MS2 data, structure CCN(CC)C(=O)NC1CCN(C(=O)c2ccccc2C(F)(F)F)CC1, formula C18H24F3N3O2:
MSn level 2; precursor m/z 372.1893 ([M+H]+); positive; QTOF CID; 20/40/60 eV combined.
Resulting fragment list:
100.0760: 999, 72.0444: 313, 74.0965: 259, 173.0210: 242, 372.1893: 207, 299.1002: 174, 145.0263: 171, 279.0946: 49
